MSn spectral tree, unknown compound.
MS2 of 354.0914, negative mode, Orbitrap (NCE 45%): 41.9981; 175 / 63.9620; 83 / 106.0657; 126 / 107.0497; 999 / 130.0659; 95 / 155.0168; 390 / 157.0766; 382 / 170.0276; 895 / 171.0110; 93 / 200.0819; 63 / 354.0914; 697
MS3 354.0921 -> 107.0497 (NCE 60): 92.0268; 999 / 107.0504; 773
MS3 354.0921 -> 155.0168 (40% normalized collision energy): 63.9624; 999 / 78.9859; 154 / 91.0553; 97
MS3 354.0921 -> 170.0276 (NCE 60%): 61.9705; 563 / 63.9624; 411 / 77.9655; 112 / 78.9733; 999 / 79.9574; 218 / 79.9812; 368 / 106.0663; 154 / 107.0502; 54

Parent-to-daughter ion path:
C18H16N3O3S- -(C11H9N3O)-> C7H7O2S-
C18H16N3O3S- -(C11H8N2O)-> C7H8NO2S-
{"adduct": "[M-H]-", "formula": "C18H17N3O3S", "smiles": "Cc1ccc(S(=O)(=O)NC(=O)c2ccn(Cc3ccccc3)n2)cc1"}
